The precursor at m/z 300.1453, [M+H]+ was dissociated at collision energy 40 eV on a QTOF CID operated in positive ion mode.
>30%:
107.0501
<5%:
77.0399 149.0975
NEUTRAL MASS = 299.1382
FORMULA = C15H17N5O2
FRAGMENTS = 149.0975 C10H13O+; 107.0501 C7H7O+; 77.0399 C6H5+
DIAGNOSTIC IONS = 107.0501 = hydroxybenzyl, 77.0399 = phenyl
RDBE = 10
SMILES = CCCOc1ccc(Cn2nnc3c(cnn3C)c2=O)cc1
